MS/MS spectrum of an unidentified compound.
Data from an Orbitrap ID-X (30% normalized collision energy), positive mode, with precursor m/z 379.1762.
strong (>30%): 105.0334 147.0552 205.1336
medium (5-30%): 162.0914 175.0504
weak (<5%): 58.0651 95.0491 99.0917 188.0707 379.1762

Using [M+H]+, the arithmetic 379.1762 - 1.0073 gives 378.1689 Da for M.
My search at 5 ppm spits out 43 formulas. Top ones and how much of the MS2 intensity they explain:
C21H22N4O3 -0.7 ppm, 100%
C16H23ClN8O +1.6 ppm, 100%
C15H23N8O2P +2.0 ppm, 100%
Result: C21H22N4O3 (-0.7 ppm, RDBE 13). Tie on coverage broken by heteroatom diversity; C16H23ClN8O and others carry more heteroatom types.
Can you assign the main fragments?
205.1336 C12H17N2O+, loss of C9H6N2O2
175.0504 C9H7N2O2+, loss of C12H16N2O
162.0914 C10H12NO+, loss of C11H11N3O2
147.0552 C8H7N2O+, loss of C13H16N2O2
105.0334 C7H5O+, loss of C14H18N4O2; benzoyl
Structural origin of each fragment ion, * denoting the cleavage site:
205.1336 *N1CCCN(C(=O)c2ccccc2)CC1
175.0504 *C(=O)Cn1c(=O)[nH]c2ccccc21
147.0552 *Cn1c(=O)[nH]c2ccccc21
105.0334 *C(=O)c1ccccc1
Result: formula C21H22N4O3, SMILES O=C(Cn1c(=O)[nH]c2ccccc21)N1CCCN(C(=O)c2ccccc2)CC1
